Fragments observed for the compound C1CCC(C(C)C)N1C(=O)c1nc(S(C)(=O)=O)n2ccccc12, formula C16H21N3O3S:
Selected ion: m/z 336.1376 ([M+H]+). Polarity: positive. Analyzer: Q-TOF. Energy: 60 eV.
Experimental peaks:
strong (>30%): 78.985 90.034 104.038 116.038 117.045 144.032 145.040 223.017
Ion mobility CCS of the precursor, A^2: 178.1
